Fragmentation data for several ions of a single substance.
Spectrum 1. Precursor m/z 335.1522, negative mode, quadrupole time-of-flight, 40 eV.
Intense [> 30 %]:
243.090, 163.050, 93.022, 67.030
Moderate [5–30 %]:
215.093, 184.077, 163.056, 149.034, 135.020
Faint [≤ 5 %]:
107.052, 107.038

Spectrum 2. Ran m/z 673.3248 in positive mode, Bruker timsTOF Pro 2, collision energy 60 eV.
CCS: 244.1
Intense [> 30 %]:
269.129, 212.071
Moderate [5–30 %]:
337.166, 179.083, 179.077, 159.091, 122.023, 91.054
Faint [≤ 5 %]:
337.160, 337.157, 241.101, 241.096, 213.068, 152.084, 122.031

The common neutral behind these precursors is 336.1595 from 335.1522 as [M-H]-; 336.1588 from 673.3248 as [2M+H]+.
What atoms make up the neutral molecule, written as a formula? C19H20N4O2. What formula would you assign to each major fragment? from the [2M+H]+ precursor, 269.129 C16H17N2O2+; 212.071 C13H10NO2+; 179.083 C9H11N2O2+; 159.091 C10H11N2+; 91.054 C7H7+. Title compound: 6-(benzyloxy)-N-[3-(1H-imidazol-1-yl)propyl]pyridine-3-carboxamide. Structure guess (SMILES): O=C(NCCCn1ccnc1)c1ccc(OCc2ccccc2)nc1.
